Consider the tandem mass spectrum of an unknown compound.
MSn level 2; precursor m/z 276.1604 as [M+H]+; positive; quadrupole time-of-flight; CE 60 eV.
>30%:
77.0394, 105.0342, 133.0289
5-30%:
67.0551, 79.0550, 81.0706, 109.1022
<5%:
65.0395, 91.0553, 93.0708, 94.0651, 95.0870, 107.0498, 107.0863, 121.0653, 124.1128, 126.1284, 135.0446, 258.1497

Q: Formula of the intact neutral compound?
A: C16H21NO3
Q: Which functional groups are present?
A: amide; phenol; alcohol; benzene ring; piperidine
Q: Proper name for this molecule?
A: 4-{3-azabicyclo[3.3.1]nonane-3-carbonyl}-2-(hydroxymethyl)phenol
Q: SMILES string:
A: O=C(c1ccc(O)c(CO)c1)N1CC2CCCC(C2)C1
